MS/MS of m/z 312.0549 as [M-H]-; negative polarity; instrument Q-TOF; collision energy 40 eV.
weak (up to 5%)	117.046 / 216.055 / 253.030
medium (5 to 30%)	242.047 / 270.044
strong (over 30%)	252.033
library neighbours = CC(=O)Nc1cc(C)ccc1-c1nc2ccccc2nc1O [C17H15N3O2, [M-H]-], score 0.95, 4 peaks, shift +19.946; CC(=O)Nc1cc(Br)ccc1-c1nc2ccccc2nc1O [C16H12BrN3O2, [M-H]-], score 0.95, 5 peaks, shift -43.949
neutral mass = 313.0618
candidate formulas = C16H12ClN3O2 (+1.2 ppm), C14H8FN5O3 (+3.4 ppm), C11H9F6N3O (-9.0 ppm); 64 CHNOPSFCl formulas within 10 ppm
formula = C16H12ClN3O2
precursor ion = C16H11ClN3O2-
fragments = 270.044 C14H9ClN3O-, 252.033 C14H7ClN3-, 242.047 C13H9ClN3-
neutral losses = C2H2O (ketene) to 270.044
smiles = CC(=O)Nc1cc(Cl)ccc1-c1nc2ccccc2nc1O
